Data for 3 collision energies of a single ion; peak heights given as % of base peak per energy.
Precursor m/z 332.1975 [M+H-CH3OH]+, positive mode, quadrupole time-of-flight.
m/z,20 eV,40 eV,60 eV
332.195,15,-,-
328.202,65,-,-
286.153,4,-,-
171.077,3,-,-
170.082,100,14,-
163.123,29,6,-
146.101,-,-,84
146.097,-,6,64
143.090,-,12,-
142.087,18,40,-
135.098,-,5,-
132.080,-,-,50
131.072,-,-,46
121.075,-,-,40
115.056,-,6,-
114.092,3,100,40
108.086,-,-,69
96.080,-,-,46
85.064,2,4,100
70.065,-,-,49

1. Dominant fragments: 163.123 C10H15N2+, 142.087 C7H12NO2+, 121.075 C7H9N2+, 114.092 C6H12NO+, 96.080 C6H10N+, 85.064 C5H9O+, 70.065 C4H8N+
2. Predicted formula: C19H29N3O4
3. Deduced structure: Cc1cn(C)c(CC(=O)N2CC(O)CC2C)c1C(=O)N1CC(O)CC1C
